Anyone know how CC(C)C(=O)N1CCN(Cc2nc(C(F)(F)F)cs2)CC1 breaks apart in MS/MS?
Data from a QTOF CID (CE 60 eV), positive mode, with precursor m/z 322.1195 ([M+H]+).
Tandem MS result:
"m/z","интенсивность"
"99.0923","100"
"70.0659","31"
"84.0689","19"
"114.0920","11"
"140.1078","8"
"83.0609","6"
"165.9934","5"
"82.0658","4"
"169.1339","3"
"122.0216","3"
CCS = 175.6
